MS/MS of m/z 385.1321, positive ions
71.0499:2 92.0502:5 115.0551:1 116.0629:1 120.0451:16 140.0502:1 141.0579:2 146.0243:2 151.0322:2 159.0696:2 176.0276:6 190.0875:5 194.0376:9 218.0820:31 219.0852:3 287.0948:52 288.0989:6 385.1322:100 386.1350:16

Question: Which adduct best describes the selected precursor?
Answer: [M+H]+
Question: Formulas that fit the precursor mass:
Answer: C21H21ClN2O3 (+2.0 ppm), C27H16N2O (-3.7 ppm), C16H30Cl2N2S2 (+5.4 ppm); 137 CHNOPSFCl formulas within 10 ppm
Question: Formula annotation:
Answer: C21H21ClN2O3
Question: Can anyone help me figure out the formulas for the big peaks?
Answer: 287.0948 C16H16ClN2O+, 218.0820 C12H12NO3+, 120.0451 C7H6NO+
Question: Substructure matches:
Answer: amide, benzene ring, aryl chloride
Question: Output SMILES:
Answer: O=C(Nc1cccc(C(=O)N2CCc3ccc(Cl)cc3C2)c1)C1CCCO1
Question: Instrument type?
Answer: Bruker timsTOF Pro 2
Question: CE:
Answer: 20/40/60 eV combined
Question: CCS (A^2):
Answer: 198.7
